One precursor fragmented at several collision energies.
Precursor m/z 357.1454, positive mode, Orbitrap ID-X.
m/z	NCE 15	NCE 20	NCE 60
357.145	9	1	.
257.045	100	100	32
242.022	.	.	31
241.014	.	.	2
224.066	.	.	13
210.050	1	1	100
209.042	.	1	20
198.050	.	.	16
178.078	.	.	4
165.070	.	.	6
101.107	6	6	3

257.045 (C15H13S2+) is most intense at low collision energy but is overtaken by 210.050 (C14H10S+) at high collision energy.
adduct: [M+H]+
fragments: 257.045 C15H13S2+; 242.022 C14H10S2+; 224.066 C15H12S+; 210.050 C14H10S+; 209.042 C14H9S+; 198.050 C13H10S+
formula: C20H24N2S2
smiles: CSc1ccc2c(c1)C(N1CCN(C)CC1)Cc1ccccc1S2
